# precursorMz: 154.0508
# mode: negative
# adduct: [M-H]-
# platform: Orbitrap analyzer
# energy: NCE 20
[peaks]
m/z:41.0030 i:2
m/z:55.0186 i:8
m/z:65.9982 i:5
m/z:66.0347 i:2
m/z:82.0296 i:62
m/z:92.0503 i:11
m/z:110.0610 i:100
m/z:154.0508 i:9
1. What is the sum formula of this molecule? C7H9NO3
2. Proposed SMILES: CCc1noc(C)c1C(=O)O
